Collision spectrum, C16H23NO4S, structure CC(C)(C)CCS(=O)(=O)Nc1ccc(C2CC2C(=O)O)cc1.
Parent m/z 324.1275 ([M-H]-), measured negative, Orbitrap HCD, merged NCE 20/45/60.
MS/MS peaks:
mz,intensity,formula
63.9620,232,O2S-
130.0657,81,C9H8N-
131.0736,236,C9H9N-
132.0814,165,C9H10N-
149.0636,136,C6H13O2S-
175.0633,91,C10H9NO2-
280.1370,223,C15H22NO2S-
324.1268,999,C16H22NO4S-
